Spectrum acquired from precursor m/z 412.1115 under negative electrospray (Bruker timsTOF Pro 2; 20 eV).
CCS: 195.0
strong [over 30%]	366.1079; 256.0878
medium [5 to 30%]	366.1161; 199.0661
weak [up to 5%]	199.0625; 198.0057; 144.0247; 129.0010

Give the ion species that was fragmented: [M+HCOO]-. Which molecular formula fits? C15H21N5O2S2. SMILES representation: Cn1c(SCC(=O)NCCc2cccs2)nnc1N1CCOCC1. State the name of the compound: 2-{[4-methyl-5-(morpholin-4-yl)-4H-1,2,4-triazol-3-yl]sulfanyl}-N-[2-(thiophen-2-yl)ethyl]acetamide.
